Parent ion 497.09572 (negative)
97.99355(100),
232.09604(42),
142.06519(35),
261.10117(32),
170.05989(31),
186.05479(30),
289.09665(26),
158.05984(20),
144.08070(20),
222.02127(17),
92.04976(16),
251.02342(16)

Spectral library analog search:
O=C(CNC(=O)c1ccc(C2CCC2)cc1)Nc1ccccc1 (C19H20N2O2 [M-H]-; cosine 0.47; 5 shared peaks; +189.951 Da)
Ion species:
[M-H]-
Q: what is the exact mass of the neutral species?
498.1032
Which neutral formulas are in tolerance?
C23H22N4O5S2 (-0.3 ppm), C16H27F4N2O5PS2 (-1.0 ppm), C23H14N8O6 (-1.3 ppm), C20H20F6N2O4S (-3.6 ppm); 267 CHNOPSFCl formulas within 5 ppm
Neutral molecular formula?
C23H22N4O5S2
SMILES:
CCOC(=O)C1(C)C=C(Nc2ccc(S(=O)(=O)Nc3nccs3)cc2)C(=O)N1c1ccccc1
MS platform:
Orbitrap ID-X
Collision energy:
NCE 60
